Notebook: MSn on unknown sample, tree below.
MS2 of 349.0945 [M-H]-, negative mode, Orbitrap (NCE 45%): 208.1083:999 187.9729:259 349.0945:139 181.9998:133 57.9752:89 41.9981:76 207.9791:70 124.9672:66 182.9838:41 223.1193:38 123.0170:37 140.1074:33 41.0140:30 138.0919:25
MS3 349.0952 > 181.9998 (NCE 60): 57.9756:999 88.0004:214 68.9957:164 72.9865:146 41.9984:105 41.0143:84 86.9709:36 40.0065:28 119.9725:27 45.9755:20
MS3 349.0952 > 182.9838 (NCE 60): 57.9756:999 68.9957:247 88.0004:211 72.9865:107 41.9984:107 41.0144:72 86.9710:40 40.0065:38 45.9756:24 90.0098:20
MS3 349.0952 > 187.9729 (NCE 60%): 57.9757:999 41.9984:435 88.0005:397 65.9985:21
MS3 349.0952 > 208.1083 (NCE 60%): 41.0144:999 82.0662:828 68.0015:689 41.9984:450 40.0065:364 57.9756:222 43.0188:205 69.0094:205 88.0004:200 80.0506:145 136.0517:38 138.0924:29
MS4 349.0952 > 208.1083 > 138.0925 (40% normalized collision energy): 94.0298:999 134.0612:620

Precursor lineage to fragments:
C13H16F3N4O2S- -(C9H13NO2)-> C4H3F3N3S-
C13H16F3N4O2S- -(C8H16FNO)-> C5F2N3OS-
formula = C13H17F3N4O2S
smiles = O=C(Nc1nnc(CC(F)(F)F)s1)N1CCCC1C1CCCO1
